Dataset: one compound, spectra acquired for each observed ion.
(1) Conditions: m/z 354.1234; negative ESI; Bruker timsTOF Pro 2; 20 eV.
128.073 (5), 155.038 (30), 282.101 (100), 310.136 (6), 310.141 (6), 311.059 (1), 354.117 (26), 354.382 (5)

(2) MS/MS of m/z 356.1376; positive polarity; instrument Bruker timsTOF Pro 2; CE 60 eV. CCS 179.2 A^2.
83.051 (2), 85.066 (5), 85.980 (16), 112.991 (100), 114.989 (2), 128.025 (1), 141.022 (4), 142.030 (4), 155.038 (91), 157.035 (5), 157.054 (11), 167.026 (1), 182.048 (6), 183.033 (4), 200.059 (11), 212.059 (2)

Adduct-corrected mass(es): 355.1307 from 354.1234 as [M-H]-; 355.1303 from 356.1376 as [M+H]+.
1. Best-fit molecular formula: C16H22ClN3O4
2. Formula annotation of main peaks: from the [M-H]- precursor, 310.136 C15H21ClN3O2-, 155.038 C7H8ClN2-, 128.073 C6H10NO2-
3. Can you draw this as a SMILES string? CC(C)c1ncc(Cl)c(C(=O)N(CCC(=O)O)C2CCOCC2)n1
